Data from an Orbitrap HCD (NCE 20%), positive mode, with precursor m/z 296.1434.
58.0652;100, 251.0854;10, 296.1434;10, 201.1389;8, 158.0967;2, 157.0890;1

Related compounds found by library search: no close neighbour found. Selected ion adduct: [M+H]+. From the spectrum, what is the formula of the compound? C14H21N3O2S. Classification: Indoles and derivatives / Tryptamines and derivatives. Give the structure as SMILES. CNS(=O)(=O)Cc1ccc2[nH]cc(CCN(C)C)c2c1. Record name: sumatriptan.
